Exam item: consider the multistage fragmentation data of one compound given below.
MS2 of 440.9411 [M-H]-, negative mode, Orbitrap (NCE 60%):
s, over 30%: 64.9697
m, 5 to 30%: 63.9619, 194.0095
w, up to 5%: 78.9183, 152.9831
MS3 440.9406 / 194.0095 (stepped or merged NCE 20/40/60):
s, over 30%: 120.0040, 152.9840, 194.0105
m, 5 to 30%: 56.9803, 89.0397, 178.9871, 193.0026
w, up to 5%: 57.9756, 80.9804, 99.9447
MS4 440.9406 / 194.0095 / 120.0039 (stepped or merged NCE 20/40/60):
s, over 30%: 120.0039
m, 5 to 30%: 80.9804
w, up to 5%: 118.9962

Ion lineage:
C16H14BrN2O2S3-, minus C7H6BrNO2S gives C9H8NS2-
{"formula": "C16H15BrN2O2S3", "smiles": "Cc1nc(-c2cc(S(=O)(=O)NCc3ccc(Br)cc3)c(C)s2)cs1"}
